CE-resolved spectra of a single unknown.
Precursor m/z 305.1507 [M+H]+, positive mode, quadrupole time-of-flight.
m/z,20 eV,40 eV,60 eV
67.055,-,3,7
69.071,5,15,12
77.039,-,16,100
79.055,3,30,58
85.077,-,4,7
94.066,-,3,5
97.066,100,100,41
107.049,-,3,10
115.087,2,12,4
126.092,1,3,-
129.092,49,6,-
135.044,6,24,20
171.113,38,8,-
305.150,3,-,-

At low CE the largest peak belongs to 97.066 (C6H9O+); by high CE, 77.039 (C6H5+) is largest.
Interpreted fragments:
171.113 C8H15N2O2+; 129.092 C7H13O2+; 97.066 C6H9O+; 79.055 C6H7+; 77.039 C6H5+; 69.071 C5H9+
Identify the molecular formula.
C16H20N2O4
Assigned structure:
COCC1(c2noc(-c3cccc(C)c3O)n2)CCCCO1
